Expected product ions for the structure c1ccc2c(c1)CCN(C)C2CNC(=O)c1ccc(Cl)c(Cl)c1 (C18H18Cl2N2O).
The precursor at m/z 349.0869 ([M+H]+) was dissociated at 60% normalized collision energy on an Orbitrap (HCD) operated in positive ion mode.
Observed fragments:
[44.0493,16] [C2H6N+]
[91.0539,3] [C7H7+]
[115.0539,2] [C9H7+]
[117.0696,25] [C9H9+]
[129.0695,14] [C10H9+]
[130.0648,3] [C9H8N+]
[131.0730,2] [C9H9N+]
[131.0852,18] [C10H11+]
[144.0806,3] [C10H10N+]
[145.0884,26] [C10H11N+]
[146.0961,100] [C10H12N+]
[158.0961,3] [C11H12N+]
[160.1117,63] [C11H14N+]
[172.9553,44] [C7H3Cl2O+]
